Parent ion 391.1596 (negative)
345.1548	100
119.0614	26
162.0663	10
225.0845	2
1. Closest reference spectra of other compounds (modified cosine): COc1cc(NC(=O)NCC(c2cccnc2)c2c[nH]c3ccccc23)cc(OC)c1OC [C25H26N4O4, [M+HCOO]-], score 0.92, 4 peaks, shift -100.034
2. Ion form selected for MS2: [M+HCOO]-
3. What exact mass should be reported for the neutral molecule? 346.1617
4. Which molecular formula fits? C15H21F3N4O2
5. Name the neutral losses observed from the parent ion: CH2O2 (formic acid from the adduct) to 345.1548
6. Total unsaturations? 6
7. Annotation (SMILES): COC1(C(F)(F)F)CCN(C(=O)NC2CCCc3cn[nH]c32)CC1
8. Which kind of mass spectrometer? Bruker timsTOF Pro 2
9. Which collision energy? 20/40/60 eV combined
10. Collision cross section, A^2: 188.4
